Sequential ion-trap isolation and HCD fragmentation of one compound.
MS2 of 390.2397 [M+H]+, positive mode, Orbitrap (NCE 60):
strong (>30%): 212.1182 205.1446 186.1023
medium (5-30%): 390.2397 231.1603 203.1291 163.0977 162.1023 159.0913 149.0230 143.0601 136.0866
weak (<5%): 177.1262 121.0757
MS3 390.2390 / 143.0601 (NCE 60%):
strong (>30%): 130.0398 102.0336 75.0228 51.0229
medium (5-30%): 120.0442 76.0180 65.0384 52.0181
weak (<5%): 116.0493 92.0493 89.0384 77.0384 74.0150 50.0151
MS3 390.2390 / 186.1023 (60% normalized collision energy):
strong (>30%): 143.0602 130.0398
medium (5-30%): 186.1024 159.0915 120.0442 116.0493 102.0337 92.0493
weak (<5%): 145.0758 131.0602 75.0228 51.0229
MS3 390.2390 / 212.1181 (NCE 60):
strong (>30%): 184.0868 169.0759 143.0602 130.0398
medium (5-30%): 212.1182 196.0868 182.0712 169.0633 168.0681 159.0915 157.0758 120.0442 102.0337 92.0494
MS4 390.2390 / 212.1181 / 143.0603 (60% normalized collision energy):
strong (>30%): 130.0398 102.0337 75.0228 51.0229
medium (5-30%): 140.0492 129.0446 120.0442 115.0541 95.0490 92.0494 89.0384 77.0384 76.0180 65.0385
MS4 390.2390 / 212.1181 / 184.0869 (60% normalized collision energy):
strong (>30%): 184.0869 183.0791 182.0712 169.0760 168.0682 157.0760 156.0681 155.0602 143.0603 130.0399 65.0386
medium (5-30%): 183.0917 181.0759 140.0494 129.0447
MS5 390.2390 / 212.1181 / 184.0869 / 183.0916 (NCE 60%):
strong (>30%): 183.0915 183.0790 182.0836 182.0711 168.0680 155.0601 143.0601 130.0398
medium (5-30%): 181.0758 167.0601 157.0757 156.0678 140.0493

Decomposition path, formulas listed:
C22H28N7+, minus C13H21N5 gives C9H7N2+
C22H28N7+, minus C11H16N4 gives C11H12N3+
C22H28N7+, minus C9H14N4 gives C13H14N3+, minus C4H7N gives C9H7N2+
C22H28N7+, minus C9H14N4 gives C13H14N3+, minus C2H4 gives C11H10N3+
formula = C22H27N7
smiles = Cc1cc(N2CCN(c3nc4ccccc4nc3C)CC2)nc(N2CCCC2)n1
